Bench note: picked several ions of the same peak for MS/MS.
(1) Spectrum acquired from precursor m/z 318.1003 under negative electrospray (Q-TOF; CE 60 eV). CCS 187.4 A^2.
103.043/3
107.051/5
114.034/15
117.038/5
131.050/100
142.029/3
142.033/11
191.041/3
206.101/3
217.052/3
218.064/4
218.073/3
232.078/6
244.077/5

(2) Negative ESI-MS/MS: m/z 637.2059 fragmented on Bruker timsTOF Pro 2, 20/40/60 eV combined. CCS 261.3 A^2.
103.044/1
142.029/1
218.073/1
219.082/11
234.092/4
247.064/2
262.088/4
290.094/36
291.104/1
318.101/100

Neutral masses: 319.1076 from 318.1003 as [M-H]-; 319.1066 from 637.2059 as [2M-H]-.
1. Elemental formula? C17H13N5O2
2. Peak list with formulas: from the [M-H]- precursor, 232.078 C16H10NO-, 142.029 C9H4NO-, 131.050 C9H7O-, 114.034 C8H4N-
3. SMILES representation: Cc1ccc2oc(C(=O)Nc3cccc(-c4nnn[nH]4)c3)cc2c1
